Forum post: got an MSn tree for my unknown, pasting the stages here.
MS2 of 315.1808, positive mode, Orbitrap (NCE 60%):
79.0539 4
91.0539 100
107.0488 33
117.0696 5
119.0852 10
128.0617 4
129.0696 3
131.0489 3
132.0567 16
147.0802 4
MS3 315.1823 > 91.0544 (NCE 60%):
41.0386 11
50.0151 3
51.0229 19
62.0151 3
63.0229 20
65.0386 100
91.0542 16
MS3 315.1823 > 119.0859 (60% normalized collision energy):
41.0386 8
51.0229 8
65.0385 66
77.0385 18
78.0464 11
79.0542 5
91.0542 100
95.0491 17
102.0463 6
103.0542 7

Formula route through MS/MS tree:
C17H23N4O2+ -(C10H16N4O2)-> C7H7+
C17H23N4O2+ -(C8H12N4O2)-> C9H11+
Adduct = [M+H]+
Formula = C17H22N4O2
Smiles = c1ccc(OC2CC2)c(Cn2cc(CN3CCOCC3)nn2)c1
